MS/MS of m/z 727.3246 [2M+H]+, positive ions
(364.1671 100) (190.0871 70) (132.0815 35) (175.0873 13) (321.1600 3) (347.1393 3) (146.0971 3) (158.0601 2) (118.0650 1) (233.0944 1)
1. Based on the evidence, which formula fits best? C21H21N3O3
2. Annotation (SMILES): Cc1ccc2[nH]c(C(=O)NC(C)c3cccc(N4CCOC4=O)c3)cc2c1
3. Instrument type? Bruker timsTOF Pro 2
4. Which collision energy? stepped 20/40/60 eV
5. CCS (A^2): 257.9
